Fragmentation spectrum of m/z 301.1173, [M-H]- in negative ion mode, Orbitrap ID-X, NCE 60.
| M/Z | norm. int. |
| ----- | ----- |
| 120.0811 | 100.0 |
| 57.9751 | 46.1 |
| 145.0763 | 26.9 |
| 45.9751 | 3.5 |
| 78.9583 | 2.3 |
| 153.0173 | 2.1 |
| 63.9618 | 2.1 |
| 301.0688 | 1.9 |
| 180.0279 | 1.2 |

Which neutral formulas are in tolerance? C15H21F2O2P (-0.5 ppm), C9H23N2O7P (+1.0 ppm), C17H19FN2S (-2.4 ppm), C12H22N4OS2 (+3.6 ppm); 22 CHNOPSFCl formulas within 5 ppm. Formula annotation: C17H19FN2S. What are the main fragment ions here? 120.0811 C8H10N-, 57.9751 CNS-. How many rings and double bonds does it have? 9. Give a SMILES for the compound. Cc1ccc(C)c(NC(=S)NCCc2ccc(F)cc2)c1.
